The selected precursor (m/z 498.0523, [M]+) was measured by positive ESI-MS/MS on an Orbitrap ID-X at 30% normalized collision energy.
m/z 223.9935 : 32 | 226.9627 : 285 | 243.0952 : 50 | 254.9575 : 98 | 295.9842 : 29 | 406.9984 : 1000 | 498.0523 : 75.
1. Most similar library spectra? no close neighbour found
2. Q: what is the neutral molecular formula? C24H21ClN3OS3+
3. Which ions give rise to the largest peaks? 406.9984 C17H14ClN3OS3+
4. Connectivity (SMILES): CCn1c(=Cc2scc[n+]2Cc2ccccc2)sc(=C2Sc3cc(Cl)ccc3N2C)c1=O
